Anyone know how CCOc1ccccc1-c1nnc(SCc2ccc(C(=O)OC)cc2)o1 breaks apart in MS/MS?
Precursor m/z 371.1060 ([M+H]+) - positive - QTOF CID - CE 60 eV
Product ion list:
77.0388[10] = C6H5+,
78.0463[5] = C6H6+,
89.0387[3] = C7H5+,
90.0466[9] = C7H6+,
91.0545[12] = C7H7+,
106.0416[2] = C7H6O+,
118.0419[8] = C8H6O+,
121.0289[4] = C7H5O2+,
121.0654[100] = C8H9O+,
149.0604[12] = C9H9O2+
